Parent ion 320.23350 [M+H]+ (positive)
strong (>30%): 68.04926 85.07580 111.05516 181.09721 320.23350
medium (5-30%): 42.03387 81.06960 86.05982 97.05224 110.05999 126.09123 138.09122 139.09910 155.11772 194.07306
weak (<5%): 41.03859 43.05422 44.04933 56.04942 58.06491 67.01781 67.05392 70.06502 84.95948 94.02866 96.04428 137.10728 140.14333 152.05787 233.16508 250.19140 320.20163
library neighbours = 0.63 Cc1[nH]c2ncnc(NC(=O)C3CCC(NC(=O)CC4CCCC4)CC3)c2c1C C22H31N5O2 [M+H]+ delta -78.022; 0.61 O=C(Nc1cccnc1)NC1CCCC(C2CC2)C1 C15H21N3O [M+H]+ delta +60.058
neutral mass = 319.2260
formula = C18H29N3O2
smiles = c1(CNC(=O)NC2CC2C2CCCCC2)oc(CCC)nc1C
instrument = Orbitrap ID-X, MSn scans merged into one pseudo-MS2
collision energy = merged NCE 20/30/40/60
